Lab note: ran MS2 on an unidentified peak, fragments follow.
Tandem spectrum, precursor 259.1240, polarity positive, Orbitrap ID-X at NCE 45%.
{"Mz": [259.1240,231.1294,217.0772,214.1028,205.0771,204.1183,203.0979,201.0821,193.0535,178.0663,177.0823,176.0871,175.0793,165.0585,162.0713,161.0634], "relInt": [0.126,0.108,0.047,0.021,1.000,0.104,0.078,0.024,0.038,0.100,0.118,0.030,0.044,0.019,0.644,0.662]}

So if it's [M+H]+, the molecule itself is 259.1240 - 1.0073 = 258.1167 Da.
5 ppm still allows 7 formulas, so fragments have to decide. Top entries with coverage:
C15H15FN2O -0.5 ppm, 99%
C7H17ClF2N6 -1.6 ppm, 34%
C7H19FN4O3S +2.1 ppm, 80%
Best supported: C15H15FN2O, mass error -0.5 ppm, RDBE 9.
Assigned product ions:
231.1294 C14H16FN2+, loss of carbon monoxide (CO)
217.0772 C12H10FN2O+, loss of C3H6
205.0771 C11H10FN2O+, loss of C4H6
203.0979 C12H12FN2+, loss of C3H4O
177.0823 C10H10FN2+, loss of C5H6O
162.0713 C10H9FN+, loss of C5H7NO
161.0634 C10H8FN+, loss of C5H8NO
Cleaved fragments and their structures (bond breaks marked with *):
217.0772 *CNC(=O)c1cc(C)nc2cc(F)ccc12
205.0771 *NC(=O)c1cc(C)nc2cc(F)ccc12
162.0713 *c1cc(C)nc2cc(F)ccc12
161.0634 *c1cc(C)nc2cc(F)ccc12
ID: c1(F)ccc2c(C(=O)NCC3CC3)cc(C)nc2c1  FORMULA: C15H15FN2O
